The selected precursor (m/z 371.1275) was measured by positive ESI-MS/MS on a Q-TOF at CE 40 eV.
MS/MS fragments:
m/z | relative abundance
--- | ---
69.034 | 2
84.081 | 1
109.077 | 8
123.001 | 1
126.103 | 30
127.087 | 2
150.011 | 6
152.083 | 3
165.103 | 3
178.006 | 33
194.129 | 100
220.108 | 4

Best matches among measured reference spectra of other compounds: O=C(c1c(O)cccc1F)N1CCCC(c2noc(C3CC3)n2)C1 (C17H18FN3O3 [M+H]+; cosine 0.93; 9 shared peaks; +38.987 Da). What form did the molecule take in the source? [M+H]+. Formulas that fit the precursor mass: C19H19ClN4O2 (+1.5 ppm), C20H22N2OS2 (+7.7 ppm), C12H23F4O6P (+9.1 ppm), C9H22ClF3N6O2S (+9.9 ppm); 120 CHNOPSFCl formulas within 10 ppm. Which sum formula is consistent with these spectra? C19H19ClN4O2. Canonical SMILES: O=C(c1[nH]c2ccccc2c1Cl)N1CCCC(c2noc(C3CC3)n2)C1.
